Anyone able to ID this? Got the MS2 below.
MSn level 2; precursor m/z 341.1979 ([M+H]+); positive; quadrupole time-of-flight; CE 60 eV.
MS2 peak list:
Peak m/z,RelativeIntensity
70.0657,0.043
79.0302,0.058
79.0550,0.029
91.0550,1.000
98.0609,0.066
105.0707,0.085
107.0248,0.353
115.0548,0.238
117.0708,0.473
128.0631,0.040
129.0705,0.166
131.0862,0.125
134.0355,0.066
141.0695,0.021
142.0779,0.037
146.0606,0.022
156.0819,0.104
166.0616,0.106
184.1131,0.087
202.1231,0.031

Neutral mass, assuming [M+H]+: 341.1979 - 1.0073 = 340.1906 Da.
We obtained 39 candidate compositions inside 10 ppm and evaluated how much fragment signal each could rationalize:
C19H24N4O2 +2.1 ppm, 100%
C12H21FN10O +6.6 ppm, 100%
C16H28N4O2S -7.9 ppm, 94%
Fragment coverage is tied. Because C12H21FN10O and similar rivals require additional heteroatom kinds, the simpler C19H24N4O2 is chosen (+2.1 ppm; RDBE 10).
Proposed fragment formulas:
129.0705 C10H9+, loss of C9H16N4O2
117.0708 C9H9+, loss of C10H16N4O2
115.0548 C9H7+, loss of C10H18N4O2
107.0248 C5H3N2O+, loss of C14H22N2O
91.0550 C7H7+, loss of C12H18N4O2; benzyl/tropylium
Observed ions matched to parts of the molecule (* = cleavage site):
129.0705 *CC(*)CCc1ccccc1
117.0708 *C(*)CCc1ccccc1
115.0548 *C(*)CCc1ccccc1
107.0248 *OCc1cc(*)ncn1
ID: COCc1cc(NC(=O)N2CCCC2CCc2ccccc2)ncn1  FORMULA: C19H24N4O2
